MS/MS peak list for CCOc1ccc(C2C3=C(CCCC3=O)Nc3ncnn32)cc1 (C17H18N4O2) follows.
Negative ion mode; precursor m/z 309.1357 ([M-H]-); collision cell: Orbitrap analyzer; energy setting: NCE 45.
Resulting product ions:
- tall (above 30% of base peak): 187.062 [C9H7N4O-]
- medium (5-30%): 160.051 [C8H6N3O-], 251.082 [C15H11N2O2-], 252.078 [C14H10N3O2-], 279.088 [C15H11N4O2-], 280.096 [C15H12N4O2-], 309.135 [C17H17N4O2-]
- short (below 5%): 253.085 [C14H11N3O2-]
